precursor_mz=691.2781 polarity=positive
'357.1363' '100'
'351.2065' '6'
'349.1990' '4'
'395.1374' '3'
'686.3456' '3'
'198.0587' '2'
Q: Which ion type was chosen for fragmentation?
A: [2M+Na]+
Q: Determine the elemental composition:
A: C18H23ClN2O2
Q: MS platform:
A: Bruker timsTOF Pro 2
Q: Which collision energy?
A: 20 eV
Q: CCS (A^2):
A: 253.7
